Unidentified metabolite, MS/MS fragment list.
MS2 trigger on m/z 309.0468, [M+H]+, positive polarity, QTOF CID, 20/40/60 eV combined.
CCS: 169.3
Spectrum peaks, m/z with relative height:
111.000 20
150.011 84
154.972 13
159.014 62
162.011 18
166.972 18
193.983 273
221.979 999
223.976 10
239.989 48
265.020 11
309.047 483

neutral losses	C4H9NO (morpholine) to 221.979
formula	C14H13ClN2O2S
smiles	O=C(c1csc(-c2cccc(Cl)c2)n1)N1CCOCC1
